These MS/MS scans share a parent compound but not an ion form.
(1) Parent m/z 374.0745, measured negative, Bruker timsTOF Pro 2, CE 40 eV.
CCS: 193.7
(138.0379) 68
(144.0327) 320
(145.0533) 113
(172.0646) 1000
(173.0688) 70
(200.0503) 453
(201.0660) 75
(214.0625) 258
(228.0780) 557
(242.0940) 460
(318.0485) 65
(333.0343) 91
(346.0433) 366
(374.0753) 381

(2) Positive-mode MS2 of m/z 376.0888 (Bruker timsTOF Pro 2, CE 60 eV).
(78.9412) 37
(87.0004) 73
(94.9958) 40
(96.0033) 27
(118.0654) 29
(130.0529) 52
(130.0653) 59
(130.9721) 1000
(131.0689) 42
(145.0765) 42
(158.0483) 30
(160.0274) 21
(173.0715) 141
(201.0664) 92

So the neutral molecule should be 375.0818 from 374.0745 as [M-H]-, 375.0815 from 376.0888 as [M+H]+.
formula: C18H18ClN3O2S
fragments: from the [M-H]- precursor, 346.0433 C16H13ClN3O2S-; 333.0343 C15H12ClN3O2S-; 242.0940 C13H12N3O2-; 228.0780 C12H10N3O2-; 214.0625 C11H8N3O2-
smiles: c12ccc(C(=O)N(CC)Cc3ccc(Cl)s3)cc1n(C1CC1)c(=O)[nH]2
name: N-[(5-chlorothiophen-2-yl)methyl]-3-cyclopropyl-N-ethyl-2-oxo-2,3-dihydro-1H-1,3-benzodiazole-5-carboxamide
